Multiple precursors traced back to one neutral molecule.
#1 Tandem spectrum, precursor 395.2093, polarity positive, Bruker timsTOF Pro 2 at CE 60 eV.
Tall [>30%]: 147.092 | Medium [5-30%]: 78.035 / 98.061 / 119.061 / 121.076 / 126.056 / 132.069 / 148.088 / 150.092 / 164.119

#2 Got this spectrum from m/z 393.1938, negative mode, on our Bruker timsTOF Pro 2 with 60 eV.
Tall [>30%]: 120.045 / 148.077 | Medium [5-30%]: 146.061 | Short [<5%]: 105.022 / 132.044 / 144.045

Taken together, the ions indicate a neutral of 394.2020 from 395.2093 as [M+H]+; 394.2011 from 393.1938 as [M-H]-.
Molecular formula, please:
C22H26N4O3
Fragmentation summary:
from the [M+H]+ precursor, 148.088 C8H10N3+, 147.092 C9H11N2+, 132.069 C8H8N2+, 121.076 C7H9N2+, 78.035 C5H4N+
Identify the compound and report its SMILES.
O=C(CCC(=O)N1CCCc2cccc(O)c21)N1CCN(c2ccccn2)CC1
